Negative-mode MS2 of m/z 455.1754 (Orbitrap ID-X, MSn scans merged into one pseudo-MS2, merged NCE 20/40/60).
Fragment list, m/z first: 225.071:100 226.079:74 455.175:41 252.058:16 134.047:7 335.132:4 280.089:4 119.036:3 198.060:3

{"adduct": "[M-H]-", "neutral_mass": "456.1822", "precursor_ion": "C24H20FN8O-", "fragments": "252.058 C14H7FN3O-; 226.079 C13H9FN3-; 134.047 C5H4N5-", "formula": "C24H21FN8O", "rdbe": "18", "groups": "amide; benzene ring; piperidine; imidazole; aryl fluoride", "smiles": "O=C(Nc1ccc2nc(-c3cccc(F)c3)[nH]c2c1)C1CCN(c2ccc3nncn3n2)CC1"}
